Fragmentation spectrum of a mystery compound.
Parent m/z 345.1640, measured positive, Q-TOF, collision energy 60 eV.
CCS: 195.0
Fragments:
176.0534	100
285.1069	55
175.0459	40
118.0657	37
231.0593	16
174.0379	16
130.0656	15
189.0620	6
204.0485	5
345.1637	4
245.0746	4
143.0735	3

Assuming [M+H]+, subtracting the adduct gives 345.1640 - 1.0073 = 344.1567 Da for the neutral.
10 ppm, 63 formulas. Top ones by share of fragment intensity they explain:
C19H24N2O2S +2.5 ppm, 100%
C11H20N8O5 +3.1 ppm, 100%
C9H22F2N8O2S +3.7 ppm, 83%
C14H25ClN6S +5.0 ppm, 93%
NOTE: C19H24N2O2S and C11H20N8O5 tie on coverage -> reporting C19H24N2O2S (+2.5 ppm, RDBE 9)
Top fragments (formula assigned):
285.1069 C16H17N2OS+, loss of C3H8O
231.0593 C12H11N2OS+, loss of C7H14O
189.0620 C11H11NS+, loss of C8H14NO2
176.0534 C10H10NS+, loss of C9H15NO2
175.0459 C10H9NS+, loss of C9H16NO2
174.0379 C10H8NS+, loss of C9H17NO2
118.0657 C8H8N+, loss of C11H17NO2S
Substructure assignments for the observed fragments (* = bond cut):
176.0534 *c1ccc(-c2ccncc2C)s1
175.0459 *c1ccc(-c2ccncc2C)s1
174.0379 *c1ccc(-c2ccncc2C)s1
So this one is {1-[5-(3-methylpyridin-4-yl)thiophene-2-carbonyl]-3-propylpyrrolidin-3-yl}methanol, C19H24N2O2S, with SMILES CCCC1(CO)CCN(C(=O)c2ccc(-c3ccncc3C)s2)C1.
